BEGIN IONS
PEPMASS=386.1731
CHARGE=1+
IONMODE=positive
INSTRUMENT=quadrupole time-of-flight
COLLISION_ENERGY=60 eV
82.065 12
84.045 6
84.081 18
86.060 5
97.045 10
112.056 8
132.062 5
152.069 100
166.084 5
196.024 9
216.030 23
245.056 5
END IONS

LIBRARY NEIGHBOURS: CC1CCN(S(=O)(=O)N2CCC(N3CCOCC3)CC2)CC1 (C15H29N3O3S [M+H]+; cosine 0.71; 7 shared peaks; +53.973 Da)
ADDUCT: [M+H]+
NEUTRAL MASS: 385.1647
CANDIDATE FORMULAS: C19H24N5O2P (-2.4 ppm), C15H26F3N3O3S (+2.9 ppm), C18H25F2N3O2S (+5.9 ppm), C13H26ClF2N7S (+8.1 ppm); 83 CHNOPSFCl formulas within 10 ppm
FORMULA: C15H26F3N3O3S
FRAGMENTS: 216.030 C6H9F3NO2S+; 196.024 C6H8F2NO2S+; 152.069 C6H9F3N+; 112.056 C6H7FN+; 97.045 C6H6F+; 84.081 C5H10N+; 84.045 C4H6NO+; 82.065 C5H8N+
DIAGNOSTIC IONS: 84.081 = tetrahydropyridinium (piperidine type)
RDBE: 3
SMILES: O=S(=O)(N1CCC(N2CCOCC2)CC1)N1CCC(C(F)(F)F)CC1
